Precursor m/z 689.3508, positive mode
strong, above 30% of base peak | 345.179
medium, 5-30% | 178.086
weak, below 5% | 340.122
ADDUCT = [2M+H]+
FORMULA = C17H23F3N2O2
FRAGMENTS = 345.179 C17H24F3N2O2+, 178.086 C10H12NO2+
SMILES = c1(NC(C)=O)cc(CNC2CCC(C(F)(F)F)CC2)ccc1OC
NAME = N-[2-methoxy-5-({[4-(trifluoromethyl)cyclohexyl]amino}methyl)phenyl]acetamide
INSTRUMENT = Bruker timsTOF Pro 2
COLLISION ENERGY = 20 eV
CCS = 245.1
